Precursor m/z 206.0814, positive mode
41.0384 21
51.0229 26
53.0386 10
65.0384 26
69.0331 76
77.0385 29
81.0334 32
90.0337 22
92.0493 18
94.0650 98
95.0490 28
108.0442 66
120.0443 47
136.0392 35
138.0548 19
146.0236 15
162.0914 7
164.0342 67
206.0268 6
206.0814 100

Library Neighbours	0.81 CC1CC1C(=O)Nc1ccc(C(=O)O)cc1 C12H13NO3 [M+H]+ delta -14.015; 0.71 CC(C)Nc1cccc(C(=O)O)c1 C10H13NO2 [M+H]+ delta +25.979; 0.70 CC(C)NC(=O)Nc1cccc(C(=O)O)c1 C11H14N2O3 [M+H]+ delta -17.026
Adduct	[M+H]+
Formula	C11H11NO3
Fragments	164.0342 C8H6NO3+; 136.0392 C7H6NO2+; 120.0443 C7H6NO+; 108.0442 C6H6NO+; 95.0490 C6H7O+; 94.0650 C6H8N+; 77.0385 C6H5+; 69.0331 C4H5O+
Groups	carboxylic acid; amide; benzene ring
Smiles	O=C(O)c1ccc(NC(=O)C2CC2)cc1
Instrument	Orbitrap ID-X, MSn scans merged into one pseudo-MS2
Collision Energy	NCE 20/30/40/60 merged
